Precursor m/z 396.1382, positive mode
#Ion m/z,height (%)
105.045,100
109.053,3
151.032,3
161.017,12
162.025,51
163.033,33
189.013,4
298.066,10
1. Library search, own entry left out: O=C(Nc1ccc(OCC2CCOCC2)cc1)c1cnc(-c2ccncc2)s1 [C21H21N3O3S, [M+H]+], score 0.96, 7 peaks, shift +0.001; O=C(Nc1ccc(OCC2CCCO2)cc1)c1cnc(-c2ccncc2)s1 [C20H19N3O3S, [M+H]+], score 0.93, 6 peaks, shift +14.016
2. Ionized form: [M+H]+
3. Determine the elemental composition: C21H21N3O3S
4. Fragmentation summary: 298.066 C15H12N3O2S+; 189.013 C9H5N2OS+; 163.033 C8H7N2S+; 162.025 C8H6N2S+; 161.017 C8H5N2S+
5. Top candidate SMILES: O=C(Nc1ccc(OC2CCCCC2O)cc1)c1cnc(-c2ccncc2)s1
6. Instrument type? Bruker timsTOF Pro 2
7. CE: 60 eV
8. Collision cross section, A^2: 207.5
